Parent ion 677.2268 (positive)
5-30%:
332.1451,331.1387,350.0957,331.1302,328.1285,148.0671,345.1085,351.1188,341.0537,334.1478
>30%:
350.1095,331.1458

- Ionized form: [2M+Na]+
- Molecular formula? C18H15F2N3O
- Which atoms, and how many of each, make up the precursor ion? C36H30F4N6NaO2+
- SMILES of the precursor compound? CC(NC(=O)c1c[nH]nc1-c1ccccc1F)c1cccc(F)c1
- MS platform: Bruker timsTOF Pro 2
- Collision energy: 40 eV
- CCS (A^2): 244.2
